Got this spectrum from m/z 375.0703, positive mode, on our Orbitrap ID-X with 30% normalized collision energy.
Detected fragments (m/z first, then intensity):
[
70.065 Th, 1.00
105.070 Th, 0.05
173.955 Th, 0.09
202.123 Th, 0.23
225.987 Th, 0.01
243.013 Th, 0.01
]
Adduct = [M+H]+
Formula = C18H19BrN2O2
Smiles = Cc1cccc(CC(=O)N2CCC(Oc3ncccc3Br)C2)c1
